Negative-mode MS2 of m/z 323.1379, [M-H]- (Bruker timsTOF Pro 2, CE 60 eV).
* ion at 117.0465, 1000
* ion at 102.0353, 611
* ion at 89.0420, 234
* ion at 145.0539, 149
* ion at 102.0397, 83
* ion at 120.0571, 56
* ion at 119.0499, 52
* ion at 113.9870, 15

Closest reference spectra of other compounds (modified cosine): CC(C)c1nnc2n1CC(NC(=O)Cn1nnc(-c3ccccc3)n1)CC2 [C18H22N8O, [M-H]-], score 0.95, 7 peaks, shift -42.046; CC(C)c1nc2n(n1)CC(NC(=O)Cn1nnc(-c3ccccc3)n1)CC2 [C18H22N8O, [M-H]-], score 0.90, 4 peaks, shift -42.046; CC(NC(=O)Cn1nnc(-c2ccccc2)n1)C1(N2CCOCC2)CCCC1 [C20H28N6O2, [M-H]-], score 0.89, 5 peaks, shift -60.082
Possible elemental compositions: C17H19F3N2O (+0.7 ppm), C15H16N8O (+1.4 ppm), C14H28O4S2 (+7.0 ppm); 44 CHNOPSFCl formulas within 10 ppm
Elemental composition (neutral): C15H16N8O
Output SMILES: O=C(Cn1nnc(-c2ccccc2)n1)NC1CCc2ncnn2C1
What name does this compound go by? 2-(5-phenyl-2H-1,2,3,4-tetrazol-2-yl)-N-{5H,6H,7H,8H-[1,2,4]triazolo[1,5-a]pyridin-6-yl}acetamide
